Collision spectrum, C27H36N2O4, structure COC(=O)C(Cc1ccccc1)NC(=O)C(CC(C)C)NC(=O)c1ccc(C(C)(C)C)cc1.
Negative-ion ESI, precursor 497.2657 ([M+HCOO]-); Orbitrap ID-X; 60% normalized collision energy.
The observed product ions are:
strong (>30%): 41.9979 44.9976 116.0495 118.0652 176.1067
medium (5-30%): 52.0186 91.0545 244.1693 272.1632
